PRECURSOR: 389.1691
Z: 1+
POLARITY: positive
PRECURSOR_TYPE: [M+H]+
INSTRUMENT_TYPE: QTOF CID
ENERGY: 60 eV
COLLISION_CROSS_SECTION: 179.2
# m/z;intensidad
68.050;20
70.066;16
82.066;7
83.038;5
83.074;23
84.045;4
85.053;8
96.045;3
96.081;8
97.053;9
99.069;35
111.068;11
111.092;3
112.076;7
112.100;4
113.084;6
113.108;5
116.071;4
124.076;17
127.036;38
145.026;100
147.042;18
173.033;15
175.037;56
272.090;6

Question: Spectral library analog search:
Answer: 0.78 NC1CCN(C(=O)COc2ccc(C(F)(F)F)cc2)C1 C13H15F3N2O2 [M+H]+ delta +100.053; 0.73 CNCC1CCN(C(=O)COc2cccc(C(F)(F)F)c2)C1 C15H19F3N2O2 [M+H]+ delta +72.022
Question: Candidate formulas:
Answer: C18H23F3N2O4 (+2.1 ppm), C22H26FO3P (+3.8 ppm), C12H22FN10O2P (-7.9 ppm); 108 CHNOPSFCl formulas within 10 ppm
Question: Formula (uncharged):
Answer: C18H23F3N2O4
Question: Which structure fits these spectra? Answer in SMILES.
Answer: CCOC(=O)CN1CCCN(C(=O)COc2cccc(C(F)(F)F)c2)CC1
